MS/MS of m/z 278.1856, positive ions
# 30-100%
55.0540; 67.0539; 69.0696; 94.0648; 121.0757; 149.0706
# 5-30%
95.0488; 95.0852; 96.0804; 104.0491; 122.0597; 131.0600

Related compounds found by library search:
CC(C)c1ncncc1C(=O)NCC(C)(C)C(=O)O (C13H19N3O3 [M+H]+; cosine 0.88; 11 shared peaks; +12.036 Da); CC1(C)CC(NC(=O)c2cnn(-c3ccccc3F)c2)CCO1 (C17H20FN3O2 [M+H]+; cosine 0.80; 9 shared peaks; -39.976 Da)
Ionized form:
[M+H]+
Empirical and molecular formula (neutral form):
C15H23N3O2
Fragment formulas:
149.0706 C8H9N2O+; 131.0600 C8H7N2+; 121.0757 C7H9N2+; 95.0852 C7H11+; 94.0648 C6H8N+; 69.0696 C5H9+; 67.0539 C5H7+; 55.0540 C4H7+
What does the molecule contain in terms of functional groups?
amide, pyrimidine
Molecular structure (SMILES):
C(=O)(NC1CCOC(C)(C)C1)c1cncnc1C(C)C
Instrument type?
Orbitrap ID-X
CE:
60% (normalized)
